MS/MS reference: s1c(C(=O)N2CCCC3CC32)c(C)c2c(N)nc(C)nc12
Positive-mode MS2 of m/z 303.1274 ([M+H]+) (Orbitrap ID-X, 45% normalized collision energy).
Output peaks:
98.0961;2 <C6H12N+>
137.0164;22
165.0112;6
178.0431;42 <C8H8N3S+>
206.0381;100 <C9H8N3OS+>
303.1275;7 <C15H19N4OS+>
